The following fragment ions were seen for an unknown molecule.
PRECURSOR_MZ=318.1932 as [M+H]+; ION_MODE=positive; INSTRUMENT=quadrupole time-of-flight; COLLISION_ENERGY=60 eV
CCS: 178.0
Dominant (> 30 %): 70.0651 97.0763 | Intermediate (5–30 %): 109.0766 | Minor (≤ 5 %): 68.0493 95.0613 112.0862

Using [M+H]+, the arithmetic 318.1932 - 1.0073 gives 317.1859 Da for M.
Mass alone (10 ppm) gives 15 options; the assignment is C16H23N5O2, error +2.4 ppm, RDBE 8.
Formulas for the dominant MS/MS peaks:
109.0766 C6H9N2+, loss of C10H15N3O2
97.0763 C5H9N2+, loss of C11H15N3O2
70.0651 C4H8N+, loss of C12H16N4O2; pyrrolinium (proline/pyrrolidine immonium)
Explained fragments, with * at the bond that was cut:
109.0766 *Cn1nc(C)cc1C
97.0763 *n1nc(C)cc1C
70.0651 *C1CCCN1*
Note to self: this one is CCc1nc(C2CCCN2C(=O)CCn2nc(C)cc2C)no1, C16H23N5O2.
